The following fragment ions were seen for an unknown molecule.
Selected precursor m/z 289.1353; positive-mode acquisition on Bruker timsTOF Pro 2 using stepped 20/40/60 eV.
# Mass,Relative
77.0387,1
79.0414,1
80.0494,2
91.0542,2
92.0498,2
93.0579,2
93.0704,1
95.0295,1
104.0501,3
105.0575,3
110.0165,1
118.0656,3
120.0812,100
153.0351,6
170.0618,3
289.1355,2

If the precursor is [M+H]+, then M = 289.1353 - 1.0073 = 288.1280 Da.
Taking C16H17FN2O2 from the 26 candidates at 10 ppm (+2.1 ppm error, RDBE 9).
Peak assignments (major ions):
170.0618 C8H9FNO2+, loss of C8H9N
153.0351 C8H6FO2+, loss of C8H12N2
120.0812 C8H10N+, loss of C8H8FNO2
118.0656 C8H8N+, loss of C8H10FNO2
105.0575 C7H7N+, loss of C9H11FNO2
Which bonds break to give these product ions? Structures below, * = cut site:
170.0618 *NC(=O)c1cc(F)ccc1OC
153.0351 *C(=O)c1cc(F)ccc1OC
120.0812 *CC(C)c1ccncc1
118.0656 *CC(C)c1ccncc1
The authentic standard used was 5-fluoro-2-methoxy-N-[2-(pyridin-4-yl)propyl]benzamide, C16H17FN2O2, SMILES COc1ccc(F)cc1C(=O)NCC(C)c1ccncc1.
